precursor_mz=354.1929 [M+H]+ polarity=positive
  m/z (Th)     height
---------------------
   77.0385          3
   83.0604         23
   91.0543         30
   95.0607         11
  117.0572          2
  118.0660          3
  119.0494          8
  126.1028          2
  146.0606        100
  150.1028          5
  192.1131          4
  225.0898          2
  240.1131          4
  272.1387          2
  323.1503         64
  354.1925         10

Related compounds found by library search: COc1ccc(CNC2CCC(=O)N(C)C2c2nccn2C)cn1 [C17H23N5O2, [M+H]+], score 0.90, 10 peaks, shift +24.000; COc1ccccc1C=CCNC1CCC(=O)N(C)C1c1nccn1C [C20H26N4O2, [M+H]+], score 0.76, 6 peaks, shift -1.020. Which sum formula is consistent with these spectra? C19H23N5O2. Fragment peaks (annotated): 323.1503 C18H19N4O2+, 192.1131 C10H14N3O+, 150.1028 C8H12N3+, 146.0606 C9H8NO+, 119.0494 C8H7O+, 95.0607 C5H7N2+, 91.0543 C7H7+, 83.0604 C4H7N2+. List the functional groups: lactam; methoxy; secondary amine; nitrile; benzene ring; imidazole. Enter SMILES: COc1ccc(CNC2CCC(=O)N(C)C2c2nccn2C)cc1C#N. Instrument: Bruker timsTOF Pro 2. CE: 20/40/60 eV combined. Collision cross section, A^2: 182.3.
